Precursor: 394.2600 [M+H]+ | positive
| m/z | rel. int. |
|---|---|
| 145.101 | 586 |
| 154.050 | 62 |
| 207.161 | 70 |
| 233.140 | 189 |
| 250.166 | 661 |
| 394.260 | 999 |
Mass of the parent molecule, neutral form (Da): 393.2529
Which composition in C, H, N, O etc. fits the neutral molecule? C23H31N5O
Can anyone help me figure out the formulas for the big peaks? 250.166 C12H20N5O+; 233.140 C12H17N4O+; 207.161 C11H19N4+; 145.101 C11H13+
Anyone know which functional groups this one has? urea, benzene ring, piperidine, pyrimidine
Structural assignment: Cc1ccc2c(c1)C(NC(=O)NC1CCN(c3cc(C)nc(C)n3)CC1)CCC2
Instrument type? Orbitrap ID-X
CE: NCE 20
